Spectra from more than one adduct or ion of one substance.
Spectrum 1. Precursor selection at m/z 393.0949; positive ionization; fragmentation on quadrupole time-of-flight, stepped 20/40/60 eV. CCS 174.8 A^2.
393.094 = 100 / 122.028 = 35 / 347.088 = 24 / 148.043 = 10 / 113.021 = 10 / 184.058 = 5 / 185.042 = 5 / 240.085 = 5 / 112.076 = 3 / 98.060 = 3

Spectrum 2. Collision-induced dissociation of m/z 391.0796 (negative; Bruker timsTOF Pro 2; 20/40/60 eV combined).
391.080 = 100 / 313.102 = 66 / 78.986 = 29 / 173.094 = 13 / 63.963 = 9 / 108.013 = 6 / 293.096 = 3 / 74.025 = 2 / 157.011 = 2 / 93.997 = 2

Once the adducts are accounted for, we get 392.0876 from 393.0949 as [M+H]+; 392.0869 from 391.0796 as [M-H]-.
Formula	C12H19F3N2O7S
Fragments	from the [M+H]+ precursor, 347.088 C11H18F3N2O5S+; 184.058 C6H9F3NO2+; 148.043 C5H10NO2S+; 122.028 C3H8NO2S+; 113.021 C3H4F3O+
Smiles	CS(=O)(=O)N(CC(=O)O)CC1CN(C(=O)COCC(F)(F)F)CCO1
Name	2-[N-({4-[2-(2,2,2-trifluoroethoxy)acetyl]morpholin-2-yl}methyl)methanesulfonamido]acetic acid
